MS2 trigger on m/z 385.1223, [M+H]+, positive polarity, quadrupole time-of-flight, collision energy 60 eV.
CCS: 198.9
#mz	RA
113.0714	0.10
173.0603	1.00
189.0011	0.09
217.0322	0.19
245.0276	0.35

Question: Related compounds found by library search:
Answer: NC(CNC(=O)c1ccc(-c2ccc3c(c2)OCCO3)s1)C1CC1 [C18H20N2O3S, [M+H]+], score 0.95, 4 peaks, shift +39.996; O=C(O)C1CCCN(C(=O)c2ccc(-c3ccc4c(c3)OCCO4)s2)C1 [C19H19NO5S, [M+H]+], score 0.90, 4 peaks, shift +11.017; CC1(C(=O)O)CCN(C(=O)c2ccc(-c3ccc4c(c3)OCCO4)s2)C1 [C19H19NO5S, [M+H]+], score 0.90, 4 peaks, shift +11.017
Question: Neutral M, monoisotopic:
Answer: 384.1144
Question: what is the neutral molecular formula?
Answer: C20H20N2O4S
Question: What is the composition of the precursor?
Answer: C20H21N2O4S+
Question: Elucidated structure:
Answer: C1COc2ccc(-c3ccc(C(=O)N4CCC5(CNC(=O)C5)C4)s3)cc2O1
